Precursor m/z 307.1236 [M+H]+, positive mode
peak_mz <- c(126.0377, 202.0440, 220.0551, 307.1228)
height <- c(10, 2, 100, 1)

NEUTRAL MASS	306.1150
FORMULA	C14H18N4O2S
FRAGMENTS	220.0551 C10H10N3OS+, 126.0377 C6H8NS+
SMILES	O=C(NCC(c1cccs1)N1CCOCC1)c1ncc[nH]1
INSTRUMENT	Bruker timsTOF Pro 2
COLLISION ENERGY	20 eV
